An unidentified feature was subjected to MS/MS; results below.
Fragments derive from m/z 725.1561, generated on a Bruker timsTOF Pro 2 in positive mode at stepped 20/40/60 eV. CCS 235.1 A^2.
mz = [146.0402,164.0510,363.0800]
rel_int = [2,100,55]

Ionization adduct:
[2M+H]+
Empirical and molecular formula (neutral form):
C17H15FN2O4S
Assigned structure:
c1cc(F)cc2c1C(C(=O)Nc1ccccc1S(C)(=O)=O)CC(=O)N2
